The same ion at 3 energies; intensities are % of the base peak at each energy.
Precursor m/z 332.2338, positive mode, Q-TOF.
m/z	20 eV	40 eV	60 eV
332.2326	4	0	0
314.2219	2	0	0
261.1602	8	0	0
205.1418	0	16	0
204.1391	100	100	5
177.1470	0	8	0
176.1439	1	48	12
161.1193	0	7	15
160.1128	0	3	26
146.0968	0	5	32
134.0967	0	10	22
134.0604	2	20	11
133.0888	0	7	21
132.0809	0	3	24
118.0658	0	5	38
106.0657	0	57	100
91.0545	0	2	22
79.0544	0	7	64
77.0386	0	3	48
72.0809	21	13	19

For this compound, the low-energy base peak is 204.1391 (C13H18NO+) and the high-energy base peak is 106.0657 (C7H8N+).
ADDUCT: [M+H]+
FRAGMENTS: 204.1391 C13H18NO+; 176.1439 C12H18N+; 161.1193 C11H15N+; 160.1128 C11H14N+; 146.0968 C10H12N+; 134.0967 C9H12N+; 134.0604 C8H8NO+; 133.0888 C9H11N+
FORMULA: C19H29N3O2
SMILES: Cc1c(NC(C)C(C)C)cccc1C(=O)NCC(=O)N1CCCC1
